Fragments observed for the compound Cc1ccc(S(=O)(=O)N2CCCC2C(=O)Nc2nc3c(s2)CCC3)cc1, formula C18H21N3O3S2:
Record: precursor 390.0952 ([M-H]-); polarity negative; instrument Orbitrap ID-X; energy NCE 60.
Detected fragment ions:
MAJOR: 155.0175
MODERATE: 63.9622, 139.0338, 91.0553, 170.0281, 138.0260
